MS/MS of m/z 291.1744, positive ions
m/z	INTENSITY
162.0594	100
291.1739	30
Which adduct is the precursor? [M+H]+
What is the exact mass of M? 290.1664
Formula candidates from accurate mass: C13H23F5O (+0.7 ppm), C13H26N2O3S (+2.4 ppm), C14H27O4P (+8.4 ppm); 13 CHNOPSFCl formulas within 10 ppm
Formula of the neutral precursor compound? C13H26N2O3S
Precursor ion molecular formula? C13H27N2O3S+
Assign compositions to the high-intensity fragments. 162.0594 C6H12NO2S+
What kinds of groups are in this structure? amide; sulfone; tertiary amine
What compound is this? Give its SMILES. CC(C)N(C(=O)CN(C)C1CCS(=O)(=O)C1)C(C)C
Instrument: Bruker timsTOF Pro 2
Which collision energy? 20 eV
CCS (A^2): 168.3
